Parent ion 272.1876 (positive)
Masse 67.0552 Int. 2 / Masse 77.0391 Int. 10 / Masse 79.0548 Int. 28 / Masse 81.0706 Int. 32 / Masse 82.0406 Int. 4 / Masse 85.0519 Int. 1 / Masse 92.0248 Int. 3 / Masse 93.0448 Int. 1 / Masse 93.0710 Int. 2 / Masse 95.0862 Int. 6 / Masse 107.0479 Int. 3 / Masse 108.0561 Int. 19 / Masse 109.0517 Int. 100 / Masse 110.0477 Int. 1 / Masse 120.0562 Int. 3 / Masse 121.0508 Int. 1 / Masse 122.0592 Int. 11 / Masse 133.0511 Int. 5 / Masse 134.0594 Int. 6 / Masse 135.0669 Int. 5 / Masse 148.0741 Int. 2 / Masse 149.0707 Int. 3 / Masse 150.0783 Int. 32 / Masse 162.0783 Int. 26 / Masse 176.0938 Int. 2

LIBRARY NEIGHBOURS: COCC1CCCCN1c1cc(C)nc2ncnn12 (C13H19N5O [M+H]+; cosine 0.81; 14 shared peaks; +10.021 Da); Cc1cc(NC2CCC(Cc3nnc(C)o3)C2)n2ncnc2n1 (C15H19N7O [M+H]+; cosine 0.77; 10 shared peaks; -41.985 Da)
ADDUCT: [M+H]+
FORMULA: C15H21N5
SMILES: Cc1cc(N2CCCC3CCCCC32)n2ncnc2n1
INSTRUMENT: Bruker timsTOF Pro 2
COLLISION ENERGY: 60 eV
CCS: 163.5
